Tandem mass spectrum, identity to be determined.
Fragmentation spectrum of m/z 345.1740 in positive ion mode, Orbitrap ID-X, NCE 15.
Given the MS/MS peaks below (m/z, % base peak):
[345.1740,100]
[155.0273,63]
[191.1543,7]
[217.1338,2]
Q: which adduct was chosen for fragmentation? [M+H]+
Formula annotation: C18H24N4OS
Give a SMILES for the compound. CCNc1ncc(C(=O)N2CCN(c3ccccc3)CC2CC)s1
